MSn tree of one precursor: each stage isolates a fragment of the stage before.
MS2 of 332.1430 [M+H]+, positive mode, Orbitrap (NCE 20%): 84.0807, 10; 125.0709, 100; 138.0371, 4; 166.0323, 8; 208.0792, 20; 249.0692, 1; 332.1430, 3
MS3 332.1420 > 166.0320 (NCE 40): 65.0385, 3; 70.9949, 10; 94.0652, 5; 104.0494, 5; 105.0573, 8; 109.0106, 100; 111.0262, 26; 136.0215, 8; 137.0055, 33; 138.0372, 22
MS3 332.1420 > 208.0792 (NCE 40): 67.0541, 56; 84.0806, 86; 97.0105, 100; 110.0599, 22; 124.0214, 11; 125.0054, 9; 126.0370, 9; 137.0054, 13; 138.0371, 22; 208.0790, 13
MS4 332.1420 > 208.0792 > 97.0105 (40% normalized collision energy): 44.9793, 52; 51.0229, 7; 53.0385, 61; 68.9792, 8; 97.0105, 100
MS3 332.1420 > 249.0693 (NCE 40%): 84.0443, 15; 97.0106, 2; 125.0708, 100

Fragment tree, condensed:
C17H22N3O2S+ -(C9H14N2O)-> C8H8NOS+
C17H22N3O2S+ -(C6H8N2O)-> C11H14NOS+ -(C6H9NO)-> C5H5S+
- Provide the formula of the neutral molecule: C17H21N3O2S
- What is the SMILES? Cc1cc(OC2CCN(C(=O)Cc3ccsc3)CC2)nc(C)n1
